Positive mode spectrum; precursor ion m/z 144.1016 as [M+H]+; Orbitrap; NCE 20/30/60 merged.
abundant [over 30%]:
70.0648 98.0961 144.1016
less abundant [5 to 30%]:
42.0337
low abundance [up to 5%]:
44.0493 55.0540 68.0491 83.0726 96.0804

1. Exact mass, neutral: 143.0946
2. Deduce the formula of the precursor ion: C7H14NO2+
3. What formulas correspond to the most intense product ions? 98.0961 C6H12N+, 70.0648 C4H8N+, 42.0337 C2H4N+
4. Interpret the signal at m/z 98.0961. C6H12N+
5. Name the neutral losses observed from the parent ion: CH2O2 (formic acid (or H2O + CO)) to 98.0961; C3H6O2 (C3H6O2 (methyl acetate or propionic acid)) to 70.0648
6. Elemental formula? C7H13NO2
7. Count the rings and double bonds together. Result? 2
8. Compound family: Carboxylic acids and derivatives
9. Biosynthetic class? Alkaloids; Ornithine alkaloids; Pyrrolidine alkaloids
10. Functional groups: carboxylic acid; tertiary amine; piperidine
11. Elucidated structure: CN1CCCCC1C(=O)O
12. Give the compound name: 1-Methylpiperidine-2-carboxylic acid
